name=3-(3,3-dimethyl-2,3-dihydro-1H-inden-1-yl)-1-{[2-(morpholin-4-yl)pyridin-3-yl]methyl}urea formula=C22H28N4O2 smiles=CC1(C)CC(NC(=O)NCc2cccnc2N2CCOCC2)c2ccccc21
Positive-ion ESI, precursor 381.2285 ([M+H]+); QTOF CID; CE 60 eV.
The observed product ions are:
          m/z    height (%)           Ion
=========================================
       91.055            14         C7H7+
       92.050            55        C6H6N+
      117.070            24         C9H9+
      121.076           100       C7H9N2+
      130.078            11       C10H10+
      133.076            39       C8H9N2+
      145.101            33       C11H13+
      147.092            14      C9H11N2+
      149.071            36      C8H9N2O+
      149.108            19      C9H13N2+
      165.103            16     C9H13N2O+
      177.102            19    C10H13N2O+
Collision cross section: 199.1
